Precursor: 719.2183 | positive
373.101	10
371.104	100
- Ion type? [2M+Na]+
- Write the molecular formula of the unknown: C17H20N2O4S
- MS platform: Bruker timsTOF Pro 2
- CE: stepped 20/40/60 eV
- CCS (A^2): 272.9
